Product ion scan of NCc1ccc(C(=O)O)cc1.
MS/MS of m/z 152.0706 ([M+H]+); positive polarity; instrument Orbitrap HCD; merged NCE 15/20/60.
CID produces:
55.0176	0.02
79.0538	0.06 <C6H7+>
95.0487	0.25 <C6H7O+>
107.0487	0.34 <C7H7O+>
135.0436	1.00 <C8H7O2+>
152.0702	0.02 <C8H10NO2+>
